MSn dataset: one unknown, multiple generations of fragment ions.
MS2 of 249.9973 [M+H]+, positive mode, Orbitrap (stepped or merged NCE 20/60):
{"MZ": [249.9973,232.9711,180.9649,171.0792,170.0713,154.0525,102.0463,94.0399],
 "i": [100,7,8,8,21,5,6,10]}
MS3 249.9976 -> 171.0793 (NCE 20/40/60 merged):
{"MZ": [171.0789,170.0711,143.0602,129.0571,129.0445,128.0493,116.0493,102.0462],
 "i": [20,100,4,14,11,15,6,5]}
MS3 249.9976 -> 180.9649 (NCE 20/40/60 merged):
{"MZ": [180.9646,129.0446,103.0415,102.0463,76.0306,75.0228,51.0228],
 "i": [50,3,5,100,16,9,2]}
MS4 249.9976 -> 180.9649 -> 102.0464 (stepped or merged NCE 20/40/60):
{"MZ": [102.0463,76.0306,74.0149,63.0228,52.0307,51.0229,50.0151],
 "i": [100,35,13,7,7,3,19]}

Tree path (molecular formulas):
C10H9BrN3+ -(Br)-> C10H9N3+
1. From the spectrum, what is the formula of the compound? C10H8BrN3
2. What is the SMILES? Nc1nccc(-c2ccc(Br)cc2)n1
